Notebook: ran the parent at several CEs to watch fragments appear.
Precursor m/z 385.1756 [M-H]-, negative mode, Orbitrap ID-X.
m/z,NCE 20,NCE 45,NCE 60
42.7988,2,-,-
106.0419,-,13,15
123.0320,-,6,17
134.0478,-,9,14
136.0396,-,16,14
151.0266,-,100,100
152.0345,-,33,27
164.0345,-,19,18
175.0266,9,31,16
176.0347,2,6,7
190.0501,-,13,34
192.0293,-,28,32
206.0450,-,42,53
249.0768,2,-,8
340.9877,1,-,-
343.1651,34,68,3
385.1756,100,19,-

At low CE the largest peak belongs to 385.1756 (C21H25N2O5-); by high CE, 151.0266 (C7H5NO3-) is largest.
Fragments	343.1651 C19H23N2O4-; 206.0450 C10H8NO4-; 192.0293 C9H6NO4-; 190.0501 C10H8NO3-; 175.0266 C9H5NO3-; 164.0345 C8H6NO3-; 152.0345 C7H6NO3-; 151.0266 C7H5NO3-
Formula	C21H26N2O5
Name	Olodaterol
Smiles	COc1ccc(CC(C)(C)NCC(O)c2cc(O)cc3c2OCC(=O)N3)cc1
